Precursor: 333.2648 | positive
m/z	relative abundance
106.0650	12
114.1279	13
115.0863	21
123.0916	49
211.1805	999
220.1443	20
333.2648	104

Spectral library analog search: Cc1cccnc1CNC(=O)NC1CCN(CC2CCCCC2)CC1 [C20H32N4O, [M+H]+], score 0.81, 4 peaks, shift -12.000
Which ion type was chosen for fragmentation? [M+H]+
Uncharged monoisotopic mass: 332.2576
Proposed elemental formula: C19H32N4O
Note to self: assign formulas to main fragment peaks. 211.1805 C12H23N2O+; 123.0916 C7H11N2+
Which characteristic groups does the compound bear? tertiary amine; urea; pyridine; piperidine
Assigned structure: CC1CC(C)CN(C(C)(C)CNC(=O)NCCc2ccccn2)C1
Which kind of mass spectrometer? Orbitrap ID-X
CE: NCE 20%
